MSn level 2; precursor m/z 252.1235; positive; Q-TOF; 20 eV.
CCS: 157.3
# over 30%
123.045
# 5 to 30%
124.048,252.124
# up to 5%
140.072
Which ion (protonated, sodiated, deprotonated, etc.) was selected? [M+H]+
Which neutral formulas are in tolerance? C13H17NO4 (+1.9 ppm), C10H18FNO5 (-2.7 ppm), C7H18N5O3P (+6.0 ppm), C11H22FNS2 (-6.2 ppm); 9 CHNOPSFCl formulas within 10 ppm
Which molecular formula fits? C13H17NO4
2D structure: CCc1occc1C(=O)NC1CC(CC(=O)O)C1
